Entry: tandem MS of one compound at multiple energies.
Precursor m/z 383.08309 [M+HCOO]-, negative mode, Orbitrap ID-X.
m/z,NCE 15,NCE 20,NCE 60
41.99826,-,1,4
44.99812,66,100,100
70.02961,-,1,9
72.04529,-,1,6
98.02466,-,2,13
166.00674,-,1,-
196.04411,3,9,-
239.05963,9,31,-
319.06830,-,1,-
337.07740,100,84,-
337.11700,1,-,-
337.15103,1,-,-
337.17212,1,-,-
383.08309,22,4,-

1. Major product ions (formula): 337.07740 C16H18ClN2O2S-; 239.05963 C11H12ClN2O2-; 98.02466 C4H4NO2-
2. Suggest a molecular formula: C16H19ClN2O2S
3. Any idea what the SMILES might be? CC(O)(CNC(=O)NCc1ccc(Cl)cc1)Cc1ccsc1
